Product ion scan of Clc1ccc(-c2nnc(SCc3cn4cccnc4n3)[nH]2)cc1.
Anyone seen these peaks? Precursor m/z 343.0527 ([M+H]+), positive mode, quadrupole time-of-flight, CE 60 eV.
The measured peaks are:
strong (>30%): 106.0406 120.0562 132.0561 133.0637
medium (5-30%): 78.0347 79.0299 80.0374 105.0454 164.0283
